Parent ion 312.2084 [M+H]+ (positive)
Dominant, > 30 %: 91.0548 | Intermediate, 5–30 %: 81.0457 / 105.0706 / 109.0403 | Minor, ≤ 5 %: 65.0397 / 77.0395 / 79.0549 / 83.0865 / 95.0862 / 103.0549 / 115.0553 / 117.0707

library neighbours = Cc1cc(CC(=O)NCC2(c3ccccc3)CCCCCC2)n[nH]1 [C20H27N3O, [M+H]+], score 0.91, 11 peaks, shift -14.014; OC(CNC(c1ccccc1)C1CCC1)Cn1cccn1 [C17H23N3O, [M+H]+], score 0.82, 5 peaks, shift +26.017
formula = C19H25N3O
precursor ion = C19H26N3O+
fragments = 109.0403 C5H5N2O+, 105.0706 C8H9+, 91.0548 C7H7+, 81.0457 C4H5N2+
diagnostic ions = 91.0548 = benzyl/tropylium, 77.0395 = phenyl
smiles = O=C(Cc1ccn[nH]1)NC(CC1CCCCC1)c1ccccc1
instrument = Bruker timsTOF Pro 2
collision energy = 60 eV
